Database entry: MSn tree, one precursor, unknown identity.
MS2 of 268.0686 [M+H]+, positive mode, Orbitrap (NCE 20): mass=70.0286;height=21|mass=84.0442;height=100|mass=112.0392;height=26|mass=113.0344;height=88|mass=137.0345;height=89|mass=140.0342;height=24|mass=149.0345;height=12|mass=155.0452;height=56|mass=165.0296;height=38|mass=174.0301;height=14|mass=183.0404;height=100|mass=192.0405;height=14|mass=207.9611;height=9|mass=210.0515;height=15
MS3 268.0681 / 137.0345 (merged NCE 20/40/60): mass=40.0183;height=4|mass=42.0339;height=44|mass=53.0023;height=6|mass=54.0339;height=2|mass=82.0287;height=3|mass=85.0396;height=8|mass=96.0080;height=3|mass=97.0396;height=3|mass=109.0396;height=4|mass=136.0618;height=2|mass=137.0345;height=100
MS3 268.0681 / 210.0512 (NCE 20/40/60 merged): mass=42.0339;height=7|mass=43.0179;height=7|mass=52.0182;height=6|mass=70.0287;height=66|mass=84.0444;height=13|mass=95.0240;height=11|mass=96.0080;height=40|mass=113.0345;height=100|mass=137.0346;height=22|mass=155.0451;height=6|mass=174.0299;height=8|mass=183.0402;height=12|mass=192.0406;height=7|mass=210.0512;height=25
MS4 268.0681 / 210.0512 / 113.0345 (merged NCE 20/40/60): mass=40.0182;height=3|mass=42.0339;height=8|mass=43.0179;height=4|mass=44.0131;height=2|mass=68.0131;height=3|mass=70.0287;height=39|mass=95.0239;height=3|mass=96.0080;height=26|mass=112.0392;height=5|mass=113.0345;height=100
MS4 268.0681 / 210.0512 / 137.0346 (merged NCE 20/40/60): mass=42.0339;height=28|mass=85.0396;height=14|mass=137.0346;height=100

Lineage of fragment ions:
C9H10N5O5+, minus C3H5N3O3 gives C6H5N2O2+
C9H10N5O5+, minus CH2N2O gives C8H8N3O4+, minus C4H3NO2 gives C4H5N2O2+
C9H10N5O5+, minus CH2N2O gives C8H8N3O4+, minus C2H3NO2 gives C6H5N2O2+
Identify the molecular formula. C9H9N5O5
Report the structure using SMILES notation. [N-]=[N+]=NC1(CO)OC2C(Oc3nc(=O)ccn32)C1O
